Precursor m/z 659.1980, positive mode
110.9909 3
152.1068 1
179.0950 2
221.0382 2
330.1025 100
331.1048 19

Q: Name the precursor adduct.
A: [2M+H]+
Q: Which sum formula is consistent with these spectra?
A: C15H15N5O2S
Q: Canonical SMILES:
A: CCc1nnc2n1CCN(C(=O)c1cc(-c3cccs3)on1)C2
Q: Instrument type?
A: Bruker timsTOF Pro 2
Q: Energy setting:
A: stepped 20/40/60 eV
Q: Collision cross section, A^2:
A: 238.9
